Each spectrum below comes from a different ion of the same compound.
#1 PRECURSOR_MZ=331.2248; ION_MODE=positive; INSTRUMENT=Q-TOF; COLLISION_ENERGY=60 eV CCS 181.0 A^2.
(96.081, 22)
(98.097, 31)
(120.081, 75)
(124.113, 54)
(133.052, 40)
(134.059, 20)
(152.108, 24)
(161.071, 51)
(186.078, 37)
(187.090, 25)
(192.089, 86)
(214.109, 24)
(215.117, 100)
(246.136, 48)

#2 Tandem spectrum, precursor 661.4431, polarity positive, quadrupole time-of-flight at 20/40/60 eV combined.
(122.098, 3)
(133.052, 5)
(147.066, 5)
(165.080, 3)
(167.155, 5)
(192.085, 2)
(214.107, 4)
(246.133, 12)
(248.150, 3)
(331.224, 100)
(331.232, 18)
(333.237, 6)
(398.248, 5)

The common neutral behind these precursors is 330.2175 from 331.2248 as [M+H]+; 330.2179 from 661.4431 as [2M+H]+.
- Formula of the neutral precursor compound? C17H26N6O
- Main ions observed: from the [M+H]+ precursor, 246.136 C12H16N5O+; 192.089 C8H10N5O+; 133.052 C6H5N4+; 124.113 C8H14N+; 120.081 C8H10N+
- Report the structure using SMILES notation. n1c(COC)cc(N2CCCC2CN2CCCCC2)n2ncnc12
